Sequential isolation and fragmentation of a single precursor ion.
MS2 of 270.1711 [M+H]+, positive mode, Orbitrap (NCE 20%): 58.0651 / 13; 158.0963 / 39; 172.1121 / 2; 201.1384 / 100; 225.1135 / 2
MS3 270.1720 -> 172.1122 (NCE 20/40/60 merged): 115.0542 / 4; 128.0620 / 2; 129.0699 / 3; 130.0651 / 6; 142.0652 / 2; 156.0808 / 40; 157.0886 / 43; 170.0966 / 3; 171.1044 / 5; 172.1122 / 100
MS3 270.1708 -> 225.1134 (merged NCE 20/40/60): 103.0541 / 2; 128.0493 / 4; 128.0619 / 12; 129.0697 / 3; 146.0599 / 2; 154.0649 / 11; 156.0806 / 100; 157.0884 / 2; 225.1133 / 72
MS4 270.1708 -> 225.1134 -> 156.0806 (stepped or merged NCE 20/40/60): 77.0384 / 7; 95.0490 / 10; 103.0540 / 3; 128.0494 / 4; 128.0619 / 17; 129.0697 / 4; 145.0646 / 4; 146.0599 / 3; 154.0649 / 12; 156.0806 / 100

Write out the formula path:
C15H20N5+ -(C3H6N4)-> C12H14N+
C15H20N5+ -(C2H7N)-> C13H13N4+ -(C2H3N3)-> C11H10N+
Molecular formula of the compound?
C15H19N5
Classification:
Indoles and derivatives / Tryptamines and derivatives
Can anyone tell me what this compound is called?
rizatriptan
Structure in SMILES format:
C(c1ccc2[nH]cc(CCN(C)C)c2c1)n1cncn1
